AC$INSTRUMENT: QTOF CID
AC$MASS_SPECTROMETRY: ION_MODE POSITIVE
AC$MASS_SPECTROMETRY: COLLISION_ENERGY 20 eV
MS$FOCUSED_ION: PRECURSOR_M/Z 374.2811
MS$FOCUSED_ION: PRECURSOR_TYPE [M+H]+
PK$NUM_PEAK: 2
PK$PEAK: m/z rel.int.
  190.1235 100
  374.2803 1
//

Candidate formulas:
C22H35N3O2 (+2.4 ppm), C19H39N3O2S (-6.6 ppm), C18H31N9 (+9.6 ppm); 15 CHNOPSFCl formulas within 10 ppm
Formula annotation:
C22H35N3O2
Write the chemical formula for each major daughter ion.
190.1235 C12H16NO+
RDBE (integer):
7
Can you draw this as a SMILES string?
CCCN(CC)c1ccc(C(=O)N2CCN(CC3CCOCC3)CC2)cc1
